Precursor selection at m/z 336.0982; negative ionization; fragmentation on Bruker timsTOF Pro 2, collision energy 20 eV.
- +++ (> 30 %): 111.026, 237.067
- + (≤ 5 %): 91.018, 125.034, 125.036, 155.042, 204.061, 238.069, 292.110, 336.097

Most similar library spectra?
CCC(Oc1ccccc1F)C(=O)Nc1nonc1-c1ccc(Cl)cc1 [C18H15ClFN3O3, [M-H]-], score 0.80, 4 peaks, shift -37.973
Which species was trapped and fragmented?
[M-H]-
What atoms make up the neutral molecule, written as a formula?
C13H15F4N3O3
Structure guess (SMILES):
O=C(NCCOc1ccc(F)cc1)NCC(=O)NCC(F)(F)F
